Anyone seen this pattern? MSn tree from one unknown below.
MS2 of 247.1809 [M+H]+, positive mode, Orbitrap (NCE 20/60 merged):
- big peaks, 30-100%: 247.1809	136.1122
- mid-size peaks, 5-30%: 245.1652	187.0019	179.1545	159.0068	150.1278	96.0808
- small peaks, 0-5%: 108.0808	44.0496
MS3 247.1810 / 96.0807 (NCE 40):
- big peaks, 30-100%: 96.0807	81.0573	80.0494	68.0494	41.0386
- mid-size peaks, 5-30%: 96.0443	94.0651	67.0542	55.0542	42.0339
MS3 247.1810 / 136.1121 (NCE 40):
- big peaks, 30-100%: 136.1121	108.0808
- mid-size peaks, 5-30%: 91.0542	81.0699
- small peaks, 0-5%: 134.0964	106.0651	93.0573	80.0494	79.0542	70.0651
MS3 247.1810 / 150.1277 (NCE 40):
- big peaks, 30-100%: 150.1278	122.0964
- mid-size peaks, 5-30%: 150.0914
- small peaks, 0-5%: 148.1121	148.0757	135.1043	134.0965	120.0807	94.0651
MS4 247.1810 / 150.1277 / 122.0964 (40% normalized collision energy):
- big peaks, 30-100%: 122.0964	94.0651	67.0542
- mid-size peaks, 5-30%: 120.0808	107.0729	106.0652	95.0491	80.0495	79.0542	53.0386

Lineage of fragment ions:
C15H23N2O+, minus C9H13NO gives C6H10N+
C15H23N2O+, minus C6H9NO gives C9H14N+
C15H23N2O+, minus C5H7NO gives C10H16N+, minus C2H4 gives C8H12N+
{"formula": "C15H22N2O", "smiles": "C12CC=CC(=O)N1CC1CCCN3CCCC2C13", "name": "Sophocarpine", "main_family": "Fabaceae"}
